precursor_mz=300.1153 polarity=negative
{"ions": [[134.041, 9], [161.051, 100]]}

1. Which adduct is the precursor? [M-H]-
2. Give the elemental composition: C16H16FN3O2
3. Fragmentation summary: 161.051 C9H6FN2-
4. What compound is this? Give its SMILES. CC(C(=O)Nc1cnc2c(F)cccc2c1)C1CCC(=O)N1
5. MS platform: Orbitrap ID-X
6. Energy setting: NCE 60
